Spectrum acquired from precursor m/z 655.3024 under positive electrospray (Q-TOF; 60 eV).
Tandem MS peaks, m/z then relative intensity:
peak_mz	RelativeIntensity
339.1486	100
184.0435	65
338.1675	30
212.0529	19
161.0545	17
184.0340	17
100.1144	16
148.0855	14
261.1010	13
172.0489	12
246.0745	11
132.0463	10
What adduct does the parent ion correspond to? [2M+Na]+
Calc. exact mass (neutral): 316.1569
Chemical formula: C13H24N4O3S
Which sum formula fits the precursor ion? C26H48N8NaO6S2+
Assign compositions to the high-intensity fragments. 261.1010 C9H17N4O3S+; 148.0855 C6H11N3Na+
Suggested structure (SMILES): CC(C)CNC(=O)C(C)S(=O)(=O)c1nc(C(C)(C)C)n[nH]1
Title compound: 2-[(3-tert-butyl-1H-1,2,4-triazol-5-yl)sulfonyl]-N-(2-methylpropyl)propanamide
